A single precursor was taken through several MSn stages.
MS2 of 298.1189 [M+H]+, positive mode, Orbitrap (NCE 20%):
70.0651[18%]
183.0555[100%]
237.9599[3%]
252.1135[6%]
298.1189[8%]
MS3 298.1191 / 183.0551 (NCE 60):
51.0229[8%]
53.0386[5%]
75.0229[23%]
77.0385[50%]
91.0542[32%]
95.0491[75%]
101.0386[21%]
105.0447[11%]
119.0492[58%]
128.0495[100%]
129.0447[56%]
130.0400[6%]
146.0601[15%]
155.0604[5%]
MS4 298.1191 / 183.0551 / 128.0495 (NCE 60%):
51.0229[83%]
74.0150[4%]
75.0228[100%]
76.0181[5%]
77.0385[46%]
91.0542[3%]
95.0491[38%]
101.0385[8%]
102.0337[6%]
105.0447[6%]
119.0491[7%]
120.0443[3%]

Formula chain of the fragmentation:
C16H16N3O3+, minus C5H9NO2 gives C11H7N2O+, minus C2HNO gives C9H6N+
Formula: C16H15N3O3. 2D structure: O=C(O)C1CCCN1C(=O)c1ccc(-c2cncnc2)cc1.
